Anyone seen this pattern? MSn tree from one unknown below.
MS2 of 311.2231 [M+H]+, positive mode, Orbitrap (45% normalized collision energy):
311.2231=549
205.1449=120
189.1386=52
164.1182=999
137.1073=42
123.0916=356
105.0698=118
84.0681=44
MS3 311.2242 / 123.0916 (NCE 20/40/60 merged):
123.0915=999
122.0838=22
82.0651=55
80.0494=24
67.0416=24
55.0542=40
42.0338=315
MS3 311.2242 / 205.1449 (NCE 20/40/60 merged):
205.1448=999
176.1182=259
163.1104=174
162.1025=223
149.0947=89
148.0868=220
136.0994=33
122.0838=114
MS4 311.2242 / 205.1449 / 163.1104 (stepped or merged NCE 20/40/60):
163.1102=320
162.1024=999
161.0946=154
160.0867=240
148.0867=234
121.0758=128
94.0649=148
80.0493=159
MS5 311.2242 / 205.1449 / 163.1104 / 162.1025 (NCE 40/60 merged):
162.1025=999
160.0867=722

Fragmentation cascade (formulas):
C19H27N4+, minus C12H16N2 gives C7H11N2+
C19H27N4+, minus C8H10 gives C11H17N4+, minus C2H4N gives C9H13N3+, minus H gives C9H12N3+
Based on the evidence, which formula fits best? C19H26N4
Tentative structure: Cc1nc(C)c(C)c(N2CCN(CCc3ccccc3)CC2)n1
